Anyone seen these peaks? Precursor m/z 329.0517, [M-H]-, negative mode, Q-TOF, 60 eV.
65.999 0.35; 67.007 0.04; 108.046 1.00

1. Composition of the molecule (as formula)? C15H11FN4O2S
2. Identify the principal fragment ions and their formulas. 67.007 C3HNO-, 65.999 C3NO-
3. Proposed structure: O=C(Nc1nc(-c2ccc(F)cc2)ns1)c1cc(C2CC2)on1
